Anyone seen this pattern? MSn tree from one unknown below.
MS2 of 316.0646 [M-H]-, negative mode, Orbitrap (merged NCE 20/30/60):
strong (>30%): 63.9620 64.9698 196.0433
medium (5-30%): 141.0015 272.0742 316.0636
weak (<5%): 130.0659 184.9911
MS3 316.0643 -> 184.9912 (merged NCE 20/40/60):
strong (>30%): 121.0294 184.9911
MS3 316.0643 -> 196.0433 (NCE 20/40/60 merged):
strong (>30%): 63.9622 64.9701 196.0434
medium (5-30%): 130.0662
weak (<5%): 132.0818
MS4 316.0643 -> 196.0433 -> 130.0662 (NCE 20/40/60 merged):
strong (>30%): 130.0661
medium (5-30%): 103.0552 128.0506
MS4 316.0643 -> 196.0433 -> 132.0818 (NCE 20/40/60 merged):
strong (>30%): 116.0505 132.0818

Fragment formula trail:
C16H14NO4S- -(C9H9N)-> C7H5O4S-
C16H14NO4S- -(C7H4O2)-> C9H10NO2S- -(H2O2S)-> C9H8N-
C16H14NO4S- -(C7H4O2)-> C9H10NO2S- -(O2S)-> C9H10N-
Question: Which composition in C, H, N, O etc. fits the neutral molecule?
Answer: C16H15NO4S
Question: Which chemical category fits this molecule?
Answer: Organoheterocyclic compounds > Tetrahydroisoquinolines
Question: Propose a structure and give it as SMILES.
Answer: c1ccc2c(c1)CCN(S(=O)(=O)c1cccc(C(=O)O)c1)C2
